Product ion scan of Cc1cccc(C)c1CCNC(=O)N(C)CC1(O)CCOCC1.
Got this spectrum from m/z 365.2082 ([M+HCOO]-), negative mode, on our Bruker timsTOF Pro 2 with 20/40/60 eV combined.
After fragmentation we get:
Product m/z	abundance [%]	annotation
86.062	19	C4H8NO-
119.087	4	C9H11-
126.091	3	C7H12NO-
144.103	25	C7H14NO2-
319.204	100	C18H27N2O3-
CCS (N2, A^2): 191.1
